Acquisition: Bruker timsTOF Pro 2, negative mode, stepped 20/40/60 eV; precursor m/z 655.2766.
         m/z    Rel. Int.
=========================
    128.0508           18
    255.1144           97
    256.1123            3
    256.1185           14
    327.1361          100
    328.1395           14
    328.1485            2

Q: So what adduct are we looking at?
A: [2M-H]-
Q: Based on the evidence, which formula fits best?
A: C18H20N2O4
Q: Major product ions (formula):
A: 327.1361 C18H19N2O4-; 255.1144 C15H15N2O2-; 128.0508 C9H6N-
Q: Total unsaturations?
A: 10
Q: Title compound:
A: 3-[1-(isoquinolin-4-yl)-N-[(oxolan-2-yl)methyl]formamido]propanoic acid
Q: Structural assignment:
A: O=C(O)CCN(CC1CCCO1)C(=O)c1cncc2ccccc12
